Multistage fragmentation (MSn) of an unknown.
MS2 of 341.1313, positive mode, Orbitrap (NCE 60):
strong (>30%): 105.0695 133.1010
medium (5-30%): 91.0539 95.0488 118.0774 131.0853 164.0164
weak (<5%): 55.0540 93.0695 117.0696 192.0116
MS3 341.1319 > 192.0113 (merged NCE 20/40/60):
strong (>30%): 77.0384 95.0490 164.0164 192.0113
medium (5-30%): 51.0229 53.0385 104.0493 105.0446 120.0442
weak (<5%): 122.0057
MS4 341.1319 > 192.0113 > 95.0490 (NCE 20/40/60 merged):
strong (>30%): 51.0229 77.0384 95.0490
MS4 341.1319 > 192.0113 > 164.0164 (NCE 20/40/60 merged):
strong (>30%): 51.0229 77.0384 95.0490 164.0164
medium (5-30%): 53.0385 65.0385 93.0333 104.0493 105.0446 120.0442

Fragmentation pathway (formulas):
C19H21N2O2S+ -(C10H15N)-> C9H6NO2S+ -(CO)-> C8H6NOS+
1. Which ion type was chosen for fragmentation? [M+H]+
2. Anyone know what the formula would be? C19H20N2O2S
3. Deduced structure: CC(C)c1ccc(CNC(=O)CSc2nc3ccccc3o2)cc1
